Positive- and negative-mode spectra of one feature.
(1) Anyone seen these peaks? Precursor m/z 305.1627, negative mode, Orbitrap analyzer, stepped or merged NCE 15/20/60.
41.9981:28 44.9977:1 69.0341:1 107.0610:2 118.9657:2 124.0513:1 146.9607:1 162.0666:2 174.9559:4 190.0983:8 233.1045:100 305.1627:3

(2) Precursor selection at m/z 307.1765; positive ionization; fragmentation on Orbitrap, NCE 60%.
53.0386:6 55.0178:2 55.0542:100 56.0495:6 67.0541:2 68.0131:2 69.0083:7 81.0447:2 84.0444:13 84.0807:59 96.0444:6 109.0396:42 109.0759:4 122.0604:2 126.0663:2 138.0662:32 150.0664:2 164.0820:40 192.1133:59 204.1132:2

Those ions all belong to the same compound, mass 306.1700 from 305.1627 as [M-H]-, 306.1692 from 307.1765 as [M+H]+.
1. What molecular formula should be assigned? C15H22N4O3
2. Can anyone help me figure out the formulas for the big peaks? from the [M-H]- precursor, 233.1045 C11H13N4O2-; 190.0983 C10H12N3O-; 41.9981 CNO-
3. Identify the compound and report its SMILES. Cc1cc(=O)[nH]c(N2CCCC(NC(=O)OCC3CC3)C2)n1
